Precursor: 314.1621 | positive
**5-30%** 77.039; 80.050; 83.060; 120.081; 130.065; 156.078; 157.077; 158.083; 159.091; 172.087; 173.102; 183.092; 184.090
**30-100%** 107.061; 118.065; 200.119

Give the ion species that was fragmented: [M+H]+
Provide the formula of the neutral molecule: C16H19N5O2
The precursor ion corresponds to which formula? C16H20N5O2+
Characteristic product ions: 77.039 = phenyl
Any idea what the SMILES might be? COCc1noc(C(C)Nc2cnn(-c3ccccc3)c2C)n1
MS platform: Bruker timsTOF Pro 2
Energy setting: 40 eV
Collision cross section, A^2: 173.0
